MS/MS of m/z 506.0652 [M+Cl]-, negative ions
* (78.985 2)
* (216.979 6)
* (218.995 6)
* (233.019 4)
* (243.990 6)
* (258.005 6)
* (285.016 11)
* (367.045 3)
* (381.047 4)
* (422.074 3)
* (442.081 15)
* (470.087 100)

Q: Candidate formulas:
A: C14H15ClF5N9O2 (+0.1 ppm), C17H19F2N7O3S2 (-0.2 ppm), C20H18F4N3O4P (-2.8 ppm), C14H26ClF3N3O5PS (-2.8 ppm), C25H12F3N5O2 (+3.2 ppm); 185 CHNOPSFCl formulas within 5 ppm
Q: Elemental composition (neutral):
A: C17H19F2N7O3S2
Q: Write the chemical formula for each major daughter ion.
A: 470.087 C17H18F2N7O3S2-
Q: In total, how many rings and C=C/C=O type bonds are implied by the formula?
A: 11
Q: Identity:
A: NVP-QAV-572
Q: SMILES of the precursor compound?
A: S(C)(=O)(=O)c1ccc(-c2sc(NC(=O)NCCc3nnn(CCF)n3)nc2C)cc1F
Q: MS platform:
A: Orbitrap ID-X, MSn scans merged into one pseudo-MS2
Q: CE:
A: merged NCE 15/20/40/60
